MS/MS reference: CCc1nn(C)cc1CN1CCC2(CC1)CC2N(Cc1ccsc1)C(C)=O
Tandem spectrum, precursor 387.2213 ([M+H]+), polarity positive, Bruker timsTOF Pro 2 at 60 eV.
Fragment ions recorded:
67.042	2
80.050	3
82.065	6
95.061	10
108.069	3
123.092	100
CCS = 195.6
